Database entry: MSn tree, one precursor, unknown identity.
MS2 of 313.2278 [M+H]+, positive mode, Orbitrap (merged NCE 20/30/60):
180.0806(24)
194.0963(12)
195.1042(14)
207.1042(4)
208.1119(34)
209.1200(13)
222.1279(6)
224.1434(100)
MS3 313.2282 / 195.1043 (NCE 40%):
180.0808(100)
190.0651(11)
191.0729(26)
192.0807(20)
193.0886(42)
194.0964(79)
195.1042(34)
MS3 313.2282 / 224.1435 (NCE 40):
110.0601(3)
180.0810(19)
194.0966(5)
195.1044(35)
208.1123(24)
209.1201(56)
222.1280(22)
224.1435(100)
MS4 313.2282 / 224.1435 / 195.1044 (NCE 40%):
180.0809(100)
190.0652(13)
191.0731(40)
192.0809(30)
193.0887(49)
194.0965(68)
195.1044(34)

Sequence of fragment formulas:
C20H29N2O+, minus C6H16NO gives C14H13N+
C20H29N2O+, minus C4H11NO gives C16H18N+, minus C2H5 gives C14H13N+
State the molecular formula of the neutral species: C20H28N2O
Inferred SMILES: CCc1cccc(CC)c1C(OCCN(C)C)c1ccncc1
